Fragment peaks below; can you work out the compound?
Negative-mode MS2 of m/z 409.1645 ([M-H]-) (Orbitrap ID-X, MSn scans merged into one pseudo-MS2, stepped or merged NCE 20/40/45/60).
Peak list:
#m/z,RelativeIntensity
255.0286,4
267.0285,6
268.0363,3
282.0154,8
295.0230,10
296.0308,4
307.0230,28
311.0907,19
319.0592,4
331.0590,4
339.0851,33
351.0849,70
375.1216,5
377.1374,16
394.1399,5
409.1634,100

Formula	C24H26O6
Np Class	Shikimates and Phenylpropanoids / Xanthones / Plant xanthones
Smiles	COc1c(O)cc2c(=O)c3c(O)cc(O)c(CC=C(C)C)c3oc2c1CC=C(C)C
Name	Cratoxyarborenone E
